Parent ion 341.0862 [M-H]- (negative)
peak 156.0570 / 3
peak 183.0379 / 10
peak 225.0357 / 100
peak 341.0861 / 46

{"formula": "C17H12F2N4O2", "fragments": "183.0379 C8H5F2N2O-; 156.0570 C9H6N3-", "smiles": "N#Cc1cccc(CNc2nnc(-c3cccc(OC(F)F)c3)o2)c1", "name": "3-[({5-[3-(difluoromethoxy)phenyl]-1,3,4-oxadiazol-2-yl}amino)methyl]benzonitrile", "instrument": "Bruker timsTOF Pro 2", "collision_energy": "20 eV", "ccs": "184.2"}
